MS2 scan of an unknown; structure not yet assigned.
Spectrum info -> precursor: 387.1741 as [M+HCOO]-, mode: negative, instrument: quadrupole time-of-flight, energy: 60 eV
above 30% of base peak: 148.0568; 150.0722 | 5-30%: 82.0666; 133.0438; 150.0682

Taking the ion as [M+HCOO]-, the neutral mass is 387.1741 - 44.9982 = 342.1759 Da.
Only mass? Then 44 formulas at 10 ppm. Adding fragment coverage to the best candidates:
C17H24F2N2O3 +1.2 ppm, 100%
C20H26N2OS -2.0 ppm, 100%
C13H23FN8S +2.5 ppm, 100%
C20H23FN2O2 +4.5 ppm, 100%
C15H21F3N6 -6.1 ppm, 100%
Both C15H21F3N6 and C17H24F2N2O3 rationalize the MS/MS pattern to the same extent, and the correct formula is C17H24F2N2O3 (+1.2 ppm, RDBE 6).
Going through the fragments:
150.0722 C9H9FN-, loss of C9H16FNO5
148.0568 C9H7FN-, loss of C9H18FNO5
82.0666 C5H8N-, loss of C13H17F2NO5
Hence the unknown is CC(O)CC1COCCN1C(=O)NCC(C)c1ccc(F)cc1F, corresponding to C17H24F2N2O3.
